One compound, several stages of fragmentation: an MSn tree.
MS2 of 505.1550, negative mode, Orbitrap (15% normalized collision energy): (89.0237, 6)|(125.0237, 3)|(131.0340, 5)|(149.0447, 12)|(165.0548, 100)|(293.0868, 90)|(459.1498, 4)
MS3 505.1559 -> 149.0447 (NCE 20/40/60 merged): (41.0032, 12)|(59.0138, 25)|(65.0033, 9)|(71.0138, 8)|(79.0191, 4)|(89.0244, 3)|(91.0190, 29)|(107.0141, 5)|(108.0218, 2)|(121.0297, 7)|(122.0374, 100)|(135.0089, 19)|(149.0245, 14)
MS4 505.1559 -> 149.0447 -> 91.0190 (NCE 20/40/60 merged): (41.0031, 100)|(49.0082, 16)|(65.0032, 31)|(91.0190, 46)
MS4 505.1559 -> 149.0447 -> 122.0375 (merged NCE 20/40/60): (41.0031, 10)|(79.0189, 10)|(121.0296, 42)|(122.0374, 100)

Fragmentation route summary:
C21H29O14- -(C16H20O9)-> C5H9O5-
Determine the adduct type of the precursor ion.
[M+HCOO]-
From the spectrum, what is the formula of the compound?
C20H28O12
What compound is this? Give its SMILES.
O(c1cc(OC)ccc1C(C)=O)C1OC(COC2OCC(O)C(O)C2O)C(O)C(O)C1O
Exam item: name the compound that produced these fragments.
Paeonolide
